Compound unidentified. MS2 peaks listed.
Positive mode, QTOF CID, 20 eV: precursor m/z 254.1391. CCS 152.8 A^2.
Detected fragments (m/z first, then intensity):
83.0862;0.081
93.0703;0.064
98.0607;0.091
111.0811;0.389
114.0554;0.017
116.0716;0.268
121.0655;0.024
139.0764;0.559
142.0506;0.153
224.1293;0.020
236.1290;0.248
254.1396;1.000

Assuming [M+H]+, subtracting the adduct gives 254.1391 - 1.0073 = 253.1318 Da for the neutral.
Candidate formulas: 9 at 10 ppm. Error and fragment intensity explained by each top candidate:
C13H19NO4 +1.6 ppm, 100%
C11H21F2NOS +2.5 ppm, 51%
C8H20ClN5O2 +5.0 ppm, 40%
C7H20N5O3P +5.7 ppm, 89%
Going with C13H19NO4 here - most fragments fit it, +1.6 ppm off, RDBE 5.
Major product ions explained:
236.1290 C13H18NO3+, loss of water (H2O)
142.0506 C6H8NO3+, loss of C7H12O
139.0764 C8H11O2+, loss of C5H9NO2
116.0716 C5H10NO2+, loss of C8H10O2
111.0811 C7H11O+, loss of C6H9NO3
98.0607 C5H8NO+, loss of C8H12O3
83.0862 C6H11+, loss of C7H9NO4
Fragmentation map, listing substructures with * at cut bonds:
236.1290 *C(=O)C1CCN(C(=O)C23CCCC2OCC3)C1
142.0506 *C(=O)N1CCC(C(=O)O)C1
139.0764 *C(=O)C12CCCC1OCC2
116.0716 *N1CCC(C(=O)O)C1
It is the C13H19NO4 compound drawn as O=C(O)C1CCN(C(=O)C23CCCC2OCC3)C1.
